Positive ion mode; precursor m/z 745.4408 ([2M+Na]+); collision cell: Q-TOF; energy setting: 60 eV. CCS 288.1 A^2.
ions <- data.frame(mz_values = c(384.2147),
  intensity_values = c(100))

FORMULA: C21H31NO4
FRAGMENTS: 384.2147 C21H31NNaO4+
